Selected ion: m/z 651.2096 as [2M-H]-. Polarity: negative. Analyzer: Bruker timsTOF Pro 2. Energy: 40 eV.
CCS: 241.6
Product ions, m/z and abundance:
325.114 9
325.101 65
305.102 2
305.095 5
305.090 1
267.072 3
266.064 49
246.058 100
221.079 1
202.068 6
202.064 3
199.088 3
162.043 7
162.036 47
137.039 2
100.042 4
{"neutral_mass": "326.1078", "formula": "C15H16F2N2O4", "smiles": "CC(=O)NC(CC(=O)NC1(C(=O)O)CC1)c1c(F)cccc1F"}
